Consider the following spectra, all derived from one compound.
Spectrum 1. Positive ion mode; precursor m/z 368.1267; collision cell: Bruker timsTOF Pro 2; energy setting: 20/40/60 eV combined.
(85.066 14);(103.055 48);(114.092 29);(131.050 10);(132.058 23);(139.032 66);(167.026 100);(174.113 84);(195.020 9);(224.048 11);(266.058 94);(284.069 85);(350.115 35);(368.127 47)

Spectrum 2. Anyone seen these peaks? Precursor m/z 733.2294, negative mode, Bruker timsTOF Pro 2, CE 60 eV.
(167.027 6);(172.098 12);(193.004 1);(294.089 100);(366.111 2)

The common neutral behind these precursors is 367.1194 from 368.1267 as [M+H]+; 367.1183 from 733.2294 as [2M-H]-.
Q: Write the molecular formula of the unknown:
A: C18H22ClNO5
Q: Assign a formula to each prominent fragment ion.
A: from the [M+H]+ precursor, 284.069 C13H15ClNO4+, 266.058 C13H13ClNO3+, 174.113 C8H16NO3+, 167.026 C9H8ClO+, 139.032 C8H8Cl+
Q: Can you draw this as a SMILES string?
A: O=C(O)CCN(C(=O)C1COc2ccc(Cl)cc2C1)C1CCOCC1
